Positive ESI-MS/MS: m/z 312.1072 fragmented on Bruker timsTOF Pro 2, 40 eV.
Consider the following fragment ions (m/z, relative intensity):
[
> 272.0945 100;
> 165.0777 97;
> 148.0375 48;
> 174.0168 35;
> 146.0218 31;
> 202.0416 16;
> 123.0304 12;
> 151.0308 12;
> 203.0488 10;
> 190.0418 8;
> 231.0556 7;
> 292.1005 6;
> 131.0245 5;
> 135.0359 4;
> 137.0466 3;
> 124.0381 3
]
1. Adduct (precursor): [M+H]+
2. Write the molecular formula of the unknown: C13H12F3N5O
3. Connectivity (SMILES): O=C(Nc1nnc2n1CCCC2)c1ccncc1C(F)(F)F
